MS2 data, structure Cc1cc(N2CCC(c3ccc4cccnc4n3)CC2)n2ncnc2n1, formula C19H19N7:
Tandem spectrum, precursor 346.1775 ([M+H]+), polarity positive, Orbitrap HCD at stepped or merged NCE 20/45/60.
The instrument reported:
FAINT: [181.0758 [C12H9N2+]]
MODERATE: [168.0679 [C11H8N2+] 169.0758 [C11H9N2+] 171.0916 [C11H11N2+] 182.0835 [C12H10N2+] 195.0915 [C13H11N2+]]
INTENSE: [197.1073 [C13H13N2+] 346.1770 [C19H20N7+]]
